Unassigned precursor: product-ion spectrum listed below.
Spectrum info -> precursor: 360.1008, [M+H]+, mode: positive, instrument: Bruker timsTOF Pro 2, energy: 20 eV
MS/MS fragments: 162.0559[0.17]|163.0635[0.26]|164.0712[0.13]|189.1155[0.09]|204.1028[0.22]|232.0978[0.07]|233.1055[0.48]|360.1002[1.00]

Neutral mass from [M+H]+: 360.1008 - 1.0073 = 359.0935 Da.
Filtering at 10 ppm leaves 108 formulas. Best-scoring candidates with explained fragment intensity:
C17H17N3O4S -1.3 ppm, 100%
C14H15F2N3O6 +1.8 ppm, 100%
C19H18ClNO4 +3.0 ppm, 100%
C18H18NO5P +3.5 ppm, 100%
While C19H18ClNO4 and C17H17N3O4S explain an equal share of the peaks, the assignment goes to C19H18ClNO4 (+3.0 ppm, RDBE 11).
Key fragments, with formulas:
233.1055 C13H15NO3+, loss of C6H4ClO
232.0978 C13H14NO3+, loss of C6H5ClO
204.1028 C12H14NO2+, loss of C7H5ClO2
189.1155 C12H15NO+, loss of C7H4ClO3
164.0712 C9H10NO2+, loss of C10H9ClO2
163.0635 C9H9NO2+, loss of C10H10ClO2
162.0559 C9H8NO2+, loss of C10H11ClO2
Annotated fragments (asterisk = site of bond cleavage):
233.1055 *C(C)(C)C(=O)Oc1ccc2c(c1)CCC(=O)N2
232.0978 *C(C)(C)C(=O)Oc1ccc2c(c1)CCC(=O)N2
164.0712 *Oc1ccc2c(c1)CCC(=O)N2
163.0635 *Oc1ccc2c(c1)CCC(=O)N2
Solution: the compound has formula C19H18ClNO4 and SMILES CC(C)(Oc1ccc(Cl)cc1)C(=O)Oc1ccc2c(c1)CCC(=O)N2.
